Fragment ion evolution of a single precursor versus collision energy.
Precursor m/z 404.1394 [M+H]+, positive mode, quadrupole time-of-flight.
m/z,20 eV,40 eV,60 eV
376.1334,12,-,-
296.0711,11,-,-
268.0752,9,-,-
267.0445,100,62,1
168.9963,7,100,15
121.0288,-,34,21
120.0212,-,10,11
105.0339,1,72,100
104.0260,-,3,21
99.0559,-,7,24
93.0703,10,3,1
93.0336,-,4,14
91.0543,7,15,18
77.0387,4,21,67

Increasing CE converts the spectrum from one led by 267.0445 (C11H11N2O4S+) to one led by 105.0339 (C7H5O+).
Molecular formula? C18H21N5O4S
SMILES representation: C#CCCC1(CCNC(=O)c2cccc(S(=O)(=O)N3CCNC(=O)C3)c2)N=N1
